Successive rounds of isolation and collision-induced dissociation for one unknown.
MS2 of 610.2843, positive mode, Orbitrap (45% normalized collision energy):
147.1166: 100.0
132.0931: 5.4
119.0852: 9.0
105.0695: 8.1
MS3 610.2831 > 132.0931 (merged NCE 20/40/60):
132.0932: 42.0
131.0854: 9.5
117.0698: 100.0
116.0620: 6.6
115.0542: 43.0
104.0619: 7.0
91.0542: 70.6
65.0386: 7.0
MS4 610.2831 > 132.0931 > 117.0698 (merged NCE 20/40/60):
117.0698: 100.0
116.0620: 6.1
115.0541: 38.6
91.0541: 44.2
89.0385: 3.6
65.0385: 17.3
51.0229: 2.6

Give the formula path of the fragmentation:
C35H40N5O3S+ -(C25H28N5O3S)-> C10H12+ -(CH3)-> C9H9+
{"adduct": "[M+H]+", "formula": "C35H39N5O3S", "smiles": "CCn1c(CCCc2ccc(-c3ccc(NS(=O)(=O)c4ccccc4)cn3)cc2)nn(Cc2ccc(C(C)(C)C)cc2)c1=O"}
